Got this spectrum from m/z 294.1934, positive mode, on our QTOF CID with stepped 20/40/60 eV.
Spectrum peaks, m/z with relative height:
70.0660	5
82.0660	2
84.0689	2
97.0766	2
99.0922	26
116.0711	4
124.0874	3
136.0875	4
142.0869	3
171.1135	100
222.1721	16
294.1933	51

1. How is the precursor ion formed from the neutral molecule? [M+H]+
2. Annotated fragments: 222.1721 C11H20N5+, 171.1135 C8H15N2O2+, 99.0922 C5H11N2+
3. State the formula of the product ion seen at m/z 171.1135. C8H15N2O2+
4. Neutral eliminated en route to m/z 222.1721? C3H4O2
5. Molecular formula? C14H23N5O2
6. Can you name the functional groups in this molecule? amide, alcohol, tertiary amine, piperazine
7. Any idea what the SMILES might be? C1CN(C(=O)C(C)O)CCN1Cc1nnc2n1CCCC2
8. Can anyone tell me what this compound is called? 2-hydroxy-1-[4-({5H,6H,7H,8H-[1,2,4]triazolo[4,3-a]pyridin-3-yl}methyl)piperazin-1-yl]propan-1-one
